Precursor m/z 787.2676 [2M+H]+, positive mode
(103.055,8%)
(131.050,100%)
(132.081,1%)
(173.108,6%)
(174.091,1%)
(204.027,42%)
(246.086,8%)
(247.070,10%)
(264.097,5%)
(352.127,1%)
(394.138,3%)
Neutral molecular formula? C19H18F3N3O3
Which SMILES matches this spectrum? O=C1CC(c2ccccc2)N(C(=O)c2ccc(OCC(F)(F)F)nc2)CCN1
Can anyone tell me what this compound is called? 7-phenyl-1-[6-(2,2,2-trifluoroethoxy)pyridine-3-carbonyl]-1,4-diazepan-5-one
Which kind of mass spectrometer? Bruker timsTOF Pro 2
Energy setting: 60 eV
CCS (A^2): 265.8
